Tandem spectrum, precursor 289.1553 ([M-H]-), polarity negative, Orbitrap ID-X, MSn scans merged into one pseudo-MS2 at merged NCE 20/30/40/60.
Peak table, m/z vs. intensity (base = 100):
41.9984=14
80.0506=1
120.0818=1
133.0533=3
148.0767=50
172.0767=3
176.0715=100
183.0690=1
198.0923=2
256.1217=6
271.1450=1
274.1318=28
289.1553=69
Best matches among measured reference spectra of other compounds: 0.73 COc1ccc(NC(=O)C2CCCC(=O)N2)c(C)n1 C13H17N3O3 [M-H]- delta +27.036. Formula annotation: C16H22N2O3. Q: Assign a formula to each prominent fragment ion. 274.1318 C15H18N2O3-; 176.0715 C10H10NO2-; 148.0767 C9H10NO-. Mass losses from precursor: CH3 (a methyl radical) to 274.1318. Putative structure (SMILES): c1(C)cc(OC)c(C)c(C)c1NC(=O)C1CCCC(=O)N1.
